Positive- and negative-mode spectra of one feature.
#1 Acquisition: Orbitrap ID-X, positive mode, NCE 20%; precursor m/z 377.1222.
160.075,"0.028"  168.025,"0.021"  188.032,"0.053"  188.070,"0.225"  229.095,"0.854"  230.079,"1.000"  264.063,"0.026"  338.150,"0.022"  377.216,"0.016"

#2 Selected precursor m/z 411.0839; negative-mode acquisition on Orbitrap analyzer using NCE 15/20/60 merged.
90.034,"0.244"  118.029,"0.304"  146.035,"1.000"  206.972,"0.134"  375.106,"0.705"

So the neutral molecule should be 376.1149 from 377.1222 as [M+H]+, 376.1145 from 411.0839 as [M+Cl]-.
Provide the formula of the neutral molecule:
C18H15F3N4O2
Which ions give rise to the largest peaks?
from the [M+Cl]- precursor, 375.106 C18H14F3N4O2-, 118.029 C7H4NO-
Resolved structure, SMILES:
O=C(CCCn1nnc2ccccc2c1=O)Nc1ccc(C(F)(F)F)cc1
